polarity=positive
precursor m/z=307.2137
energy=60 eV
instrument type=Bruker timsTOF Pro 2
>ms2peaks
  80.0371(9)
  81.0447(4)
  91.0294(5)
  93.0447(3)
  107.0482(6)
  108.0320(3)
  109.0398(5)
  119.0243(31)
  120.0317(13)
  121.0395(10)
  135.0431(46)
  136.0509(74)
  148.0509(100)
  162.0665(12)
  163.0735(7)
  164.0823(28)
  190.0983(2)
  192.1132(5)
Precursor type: [M+H]+. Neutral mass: 306.2056. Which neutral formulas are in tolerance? C16H26N4O2 (+2.8 ppm), C13H30N4O2S (-8.2 ppm), C11H24F2N8 (-9.1 ppm); 11 CHNOPSFCl formulas within 10 ppm. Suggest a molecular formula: C16H26N4O2. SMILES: CCN(CC)c1ccc(NC(=O)N2CC(C)OC(C)C2)cn1. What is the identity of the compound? N-[6-(diethylamino)pyridin-3-yl]-2,6-dimethylmorpholine-4-carboxamide.
